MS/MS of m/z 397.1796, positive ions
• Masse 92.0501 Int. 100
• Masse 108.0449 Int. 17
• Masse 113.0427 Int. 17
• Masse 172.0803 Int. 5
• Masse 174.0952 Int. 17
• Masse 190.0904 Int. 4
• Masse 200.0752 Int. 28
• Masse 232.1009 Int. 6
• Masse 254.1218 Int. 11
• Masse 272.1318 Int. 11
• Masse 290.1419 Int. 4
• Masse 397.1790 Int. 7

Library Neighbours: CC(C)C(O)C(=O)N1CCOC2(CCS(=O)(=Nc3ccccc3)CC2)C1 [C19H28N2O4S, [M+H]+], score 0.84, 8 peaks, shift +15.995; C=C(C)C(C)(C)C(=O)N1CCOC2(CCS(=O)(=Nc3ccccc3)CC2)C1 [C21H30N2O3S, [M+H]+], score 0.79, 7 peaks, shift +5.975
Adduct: [M+H]+
Formula: C19H28N2O5S
Fragments: 254.1218 C13H20NO2S+, 190.0904 C8H16NO2S+, 172.0803 C8H14NOS+, 108.0449 C6H6NO+, 92.0501 C6H6N+
Smiles: CC(C)(O)C(O)C(=O)N1CCOC2(CCS(=O)(=Nc3ccccc3)CC2)C1
Instrument: Bruker timsTOF Pro 2
Collision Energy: 40 eV
Ccs: 193.8
